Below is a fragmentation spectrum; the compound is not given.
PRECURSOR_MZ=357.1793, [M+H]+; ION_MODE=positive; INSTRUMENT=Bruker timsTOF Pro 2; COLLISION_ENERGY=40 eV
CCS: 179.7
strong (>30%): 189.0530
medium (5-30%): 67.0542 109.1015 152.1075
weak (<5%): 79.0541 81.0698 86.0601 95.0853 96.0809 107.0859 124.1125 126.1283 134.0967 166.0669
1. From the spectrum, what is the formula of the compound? C18H23F3N2O2
2. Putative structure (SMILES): COc1ccc(CNC(=O)N2CCCC3(CCC3)C2)c(C(F)(F)F)c1
